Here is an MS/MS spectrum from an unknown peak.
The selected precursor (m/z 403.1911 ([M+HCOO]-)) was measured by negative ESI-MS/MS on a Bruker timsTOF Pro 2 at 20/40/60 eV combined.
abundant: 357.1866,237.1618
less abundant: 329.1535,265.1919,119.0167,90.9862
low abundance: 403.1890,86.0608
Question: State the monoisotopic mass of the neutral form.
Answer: 358.1926
Question: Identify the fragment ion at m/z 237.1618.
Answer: C13H21N2O2-
Question: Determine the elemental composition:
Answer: C17H30N2O4S
Question: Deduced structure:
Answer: CCCC(=O)NCC1CCC(CNC(=O)C2CCCS2(=O)=O)CC1
